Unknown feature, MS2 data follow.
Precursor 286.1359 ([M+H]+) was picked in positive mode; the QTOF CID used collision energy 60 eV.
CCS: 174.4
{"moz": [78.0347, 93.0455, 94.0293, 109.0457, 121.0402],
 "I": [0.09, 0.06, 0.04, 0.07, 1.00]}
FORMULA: C16H16FN3O
NAME: 3-(3-fluorophenyl)-N-(pyridin-3-yl)pyrrolidine-1-carboxamide
SMILES: c1(C2CCN(C(=O)Nc3cccnc3)C2)cccc(F)c1
